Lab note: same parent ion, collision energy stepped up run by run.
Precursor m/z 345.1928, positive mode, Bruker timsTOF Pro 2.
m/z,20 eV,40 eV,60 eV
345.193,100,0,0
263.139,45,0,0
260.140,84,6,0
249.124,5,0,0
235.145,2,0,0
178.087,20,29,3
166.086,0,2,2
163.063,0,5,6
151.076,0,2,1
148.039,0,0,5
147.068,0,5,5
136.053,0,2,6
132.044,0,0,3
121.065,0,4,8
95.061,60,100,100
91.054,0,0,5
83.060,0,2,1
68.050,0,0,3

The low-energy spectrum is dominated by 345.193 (C18H25N4O3+), the high-energy spectrum by 95.061 (C5H7N2+).
Which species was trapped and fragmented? [M+H]+. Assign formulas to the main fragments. 263.139 C14H19N2O3+, 178.087 C10H12NO2+, 95.061 C5H7N2+. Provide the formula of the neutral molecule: C18H24N4O3. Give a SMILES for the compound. COc1cc(OC)cc(N2CCC(N(C)Cc3ccnn3C)C2=O)c1.
